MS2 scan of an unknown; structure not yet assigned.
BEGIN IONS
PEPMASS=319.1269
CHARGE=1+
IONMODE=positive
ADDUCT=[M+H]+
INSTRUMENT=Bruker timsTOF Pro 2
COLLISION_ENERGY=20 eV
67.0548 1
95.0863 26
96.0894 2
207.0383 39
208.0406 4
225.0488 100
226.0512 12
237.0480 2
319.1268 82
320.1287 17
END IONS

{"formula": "C14H17F3N2O3", "smiles": "O=C(c1ncoc1C(F)(F)F)N1CCOC2(CCCCC2)C1"}
